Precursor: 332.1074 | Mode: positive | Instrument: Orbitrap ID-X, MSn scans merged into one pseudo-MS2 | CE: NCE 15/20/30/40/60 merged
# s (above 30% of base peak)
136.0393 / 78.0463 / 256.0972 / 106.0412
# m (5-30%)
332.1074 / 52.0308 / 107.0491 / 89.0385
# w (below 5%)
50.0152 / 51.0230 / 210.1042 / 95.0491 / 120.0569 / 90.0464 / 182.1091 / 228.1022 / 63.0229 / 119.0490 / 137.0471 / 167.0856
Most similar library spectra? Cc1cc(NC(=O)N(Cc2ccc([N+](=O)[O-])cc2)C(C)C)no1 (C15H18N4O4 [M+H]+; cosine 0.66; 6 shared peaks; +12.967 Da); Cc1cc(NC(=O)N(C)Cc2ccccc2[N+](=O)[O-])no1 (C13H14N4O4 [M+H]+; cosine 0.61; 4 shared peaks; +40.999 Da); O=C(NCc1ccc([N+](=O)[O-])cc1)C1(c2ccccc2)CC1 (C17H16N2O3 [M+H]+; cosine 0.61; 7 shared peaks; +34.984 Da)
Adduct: [M+H]+
Proposed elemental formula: C16H17N3O3S
What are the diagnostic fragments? 107.0491 = hydroxybenzyl
Assign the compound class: Nitrobenzenes
Molecular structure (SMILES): N=C(N)SCCc1ccc(OCc2ccc([N+](=O)[O-])cc2)cc1
